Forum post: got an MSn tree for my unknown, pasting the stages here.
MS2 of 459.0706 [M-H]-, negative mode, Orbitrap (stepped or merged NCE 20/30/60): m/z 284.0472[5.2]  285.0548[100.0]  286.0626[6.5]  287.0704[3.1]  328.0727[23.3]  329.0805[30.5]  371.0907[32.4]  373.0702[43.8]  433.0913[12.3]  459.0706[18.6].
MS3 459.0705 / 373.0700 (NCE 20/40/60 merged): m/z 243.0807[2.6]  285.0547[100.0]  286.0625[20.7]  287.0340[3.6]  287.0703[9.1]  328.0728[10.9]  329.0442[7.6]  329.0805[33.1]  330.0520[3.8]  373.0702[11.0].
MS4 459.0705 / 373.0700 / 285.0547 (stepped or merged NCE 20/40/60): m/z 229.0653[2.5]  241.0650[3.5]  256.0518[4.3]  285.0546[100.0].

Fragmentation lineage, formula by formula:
C25H15O9-, minus C3H2O3 gives C22H13O6-
Formula	C25H16O9
Smiles	CC(=O)Oc1ccc2c(c1)Oc1cc(OC(C)=O)ccc1C21OC(=O)c2cc(C(=O)O)ccc21
Name	5-Carboxyfluorescein diacetate
